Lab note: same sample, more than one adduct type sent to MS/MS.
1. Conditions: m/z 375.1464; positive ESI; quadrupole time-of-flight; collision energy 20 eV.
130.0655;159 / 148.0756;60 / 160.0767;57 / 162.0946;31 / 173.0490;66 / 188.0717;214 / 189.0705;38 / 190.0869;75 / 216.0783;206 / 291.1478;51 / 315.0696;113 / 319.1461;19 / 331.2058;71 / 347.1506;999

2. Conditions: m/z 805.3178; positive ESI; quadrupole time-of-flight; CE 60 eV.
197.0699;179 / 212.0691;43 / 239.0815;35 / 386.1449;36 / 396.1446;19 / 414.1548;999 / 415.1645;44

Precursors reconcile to 391.1657 from 375.1464 as [M+H-NH3]+; 391.1643 from 805.3178 as [2M+Na]+.
Question: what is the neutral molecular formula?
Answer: C21H21N5O3
Question: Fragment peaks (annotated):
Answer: from the [2M+Na]+ precursor, 414.1548 C21H21N5NaO3+, 212.0691 C11H11NNaO2+
Question: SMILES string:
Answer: COc1ccc(-n2nnc(C(=O)N3Cc4ccccc4CC3C(N)=O)c2C)cc1
